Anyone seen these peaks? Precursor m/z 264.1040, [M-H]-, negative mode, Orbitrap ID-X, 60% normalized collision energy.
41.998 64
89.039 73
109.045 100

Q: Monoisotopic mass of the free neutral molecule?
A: 265.1114
Q: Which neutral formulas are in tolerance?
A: C12H18F3NS (+0.3 ppm), C14H16FNO3 (-0.5 ppm), C9H17ClFN5O (+2.7 ppm), C17H15NO2 (+3.8 ppm), C9H16F5NO2 (+4.4 ppm); 10 CHNOPSFCl formulas within 5 ppm
Q: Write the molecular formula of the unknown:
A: C14H16FNO3
Q: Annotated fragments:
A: 109.045 C7H6F-, 89.039 C7H5-, 41.998 CNO-
Q: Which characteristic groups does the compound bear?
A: carboxylic acid; amide; benzene ring; pyrrolidine; aryl fluoride
Q: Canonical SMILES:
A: Cc1ccc(C(=O)N2CCC(C)(C(=O)O)C2)cc1F
Q: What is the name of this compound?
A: 1-(3-fluoro-4-methylbenzoyl)-3-methylpyrrolidine-3-carboxylic acid
